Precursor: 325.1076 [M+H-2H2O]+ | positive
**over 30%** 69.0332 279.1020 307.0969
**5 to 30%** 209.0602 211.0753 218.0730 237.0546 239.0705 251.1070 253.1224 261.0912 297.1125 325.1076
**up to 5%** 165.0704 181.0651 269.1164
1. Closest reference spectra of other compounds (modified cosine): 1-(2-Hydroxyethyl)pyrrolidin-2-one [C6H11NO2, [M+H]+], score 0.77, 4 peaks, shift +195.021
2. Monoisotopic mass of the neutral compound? 360.1209
3. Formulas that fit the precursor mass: C14H23F3O5S (-1.0 ppm), C10H14F2N10O3 (-1.1 ppm), C19H20O7 (+1.5 ppm); 51 CHNOPSFCl formulas within 5 ppm
4. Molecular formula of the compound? C19H20O7
5. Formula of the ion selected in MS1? C19H17O5+
6. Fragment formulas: 307.0969 C19H15O4+, 297.1125 C18H17O4+, 279.1020 C18H15O3+, 239.0705 C15H11O3+, 69.0332 C4H5O+
7. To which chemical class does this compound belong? Tetralins
8. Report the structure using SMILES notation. CC1CC(=O)C2C(O)(C1)CC(O)C13OC21C(=O)c1cccc(O)c1C3O
9. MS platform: Orbitrap ID-X
10. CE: NCE 20/30/60 merged
